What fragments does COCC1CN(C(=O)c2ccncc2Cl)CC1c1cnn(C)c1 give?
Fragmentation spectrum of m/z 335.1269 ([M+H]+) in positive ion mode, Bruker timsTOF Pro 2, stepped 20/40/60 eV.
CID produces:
76.018(5) 84.984(16) 95.061(20) 111.995(40) 114.011(22) 121.077(8) 132.068(5) 135.092(9) 139.990(70) 147.092(38) 167.119(6) 303.101(14) 335.127(100)
Collision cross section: 177.8
